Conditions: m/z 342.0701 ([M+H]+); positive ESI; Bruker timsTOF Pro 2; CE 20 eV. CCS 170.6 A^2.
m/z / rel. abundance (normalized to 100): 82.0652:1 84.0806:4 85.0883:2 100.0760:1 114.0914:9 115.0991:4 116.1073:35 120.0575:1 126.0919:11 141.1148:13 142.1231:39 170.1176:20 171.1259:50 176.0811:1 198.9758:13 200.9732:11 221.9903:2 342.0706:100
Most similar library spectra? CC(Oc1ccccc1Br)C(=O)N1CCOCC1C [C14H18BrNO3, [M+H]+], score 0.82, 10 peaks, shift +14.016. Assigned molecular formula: C15H20BrNO3. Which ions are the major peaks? 171.1259 C9H17NO2+; 142.1231 C8H16NO+; 116.1073 C6H14NO+. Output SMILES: COCC1CCN(C(=O)C(C)Oc2cccc(Br)c2)C1.
